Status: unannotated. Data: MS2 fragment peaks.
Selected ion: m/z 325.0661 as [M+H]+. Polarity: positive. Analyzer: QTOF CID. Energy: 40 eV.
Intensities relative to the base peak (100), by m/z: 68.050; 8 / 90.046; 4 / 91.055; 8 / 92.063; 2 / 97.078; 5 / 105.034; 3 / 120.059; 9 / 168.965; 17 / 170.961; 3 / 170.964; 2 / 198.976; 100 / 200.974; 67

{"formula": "C13H17BrN4O", "smiles": "COc1ccc(Br)c(CN(C)Cc2cn(C)nn2)c1"}
